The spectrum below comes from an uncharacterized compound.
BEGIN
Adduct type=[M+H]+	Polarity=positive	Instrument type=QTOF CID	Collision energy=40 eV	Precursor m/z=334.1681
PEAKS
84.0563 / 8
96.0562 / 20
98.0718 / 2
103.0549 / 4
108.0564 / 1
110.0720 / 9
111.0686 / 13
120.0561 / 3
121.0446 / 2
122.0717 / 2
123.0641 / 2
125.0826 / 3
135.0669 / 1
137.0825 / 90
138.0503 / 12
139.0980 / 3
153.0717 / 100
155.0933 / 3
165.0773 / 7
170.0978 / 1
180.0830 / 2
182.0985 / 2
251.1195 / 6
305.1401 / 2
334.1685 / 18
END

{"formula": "C16H20FN5O2", "smiles": "COc1ccc(CCNC(=O)C2Cn3c(C)nnc3CN2)cc1F"}
